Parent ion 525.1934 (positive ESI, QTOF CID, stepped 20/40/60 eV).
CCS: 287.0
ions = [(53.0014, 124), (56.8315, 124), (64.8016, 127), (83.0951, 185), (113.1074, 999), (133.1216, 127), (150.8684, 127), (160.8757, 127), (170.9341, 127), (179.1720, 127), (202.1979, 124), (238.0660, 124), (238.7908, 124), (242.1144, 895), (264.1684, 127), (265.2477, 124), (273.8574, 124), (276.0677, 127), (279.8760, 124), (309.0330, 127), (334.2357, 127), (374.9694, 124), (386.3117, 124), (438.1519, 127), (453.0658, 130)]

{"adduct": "[2M+Na]+", "formula": "C10H13N5O3", "fragments": "53.0014 C3HO+", "smiles": "COc1nccc(NC(=O)NC2(C(N)=O)CC2)n1"}
